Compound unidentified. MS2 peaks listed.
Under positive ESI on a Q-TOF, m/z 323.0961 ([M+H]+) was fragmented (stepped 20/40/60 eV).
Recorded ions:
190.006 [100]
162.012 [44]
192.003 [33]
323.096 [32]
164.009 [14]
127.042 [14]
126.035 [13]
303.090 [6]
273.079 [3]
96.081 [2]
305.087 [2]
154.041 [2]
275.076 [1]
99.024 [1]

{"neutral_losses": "FH (hydrogen fluoride) to 303.090", "formula": "C16H16ClFN2O2", "smiles": "O=C(c1ccc(Cl)c2cccnc12)N1CCCC(F)(CO)C1", "name": "[1-(5-chloroquinoline-8-carbonyl)-3-fluoropiperidin-3-yl]methanol"}
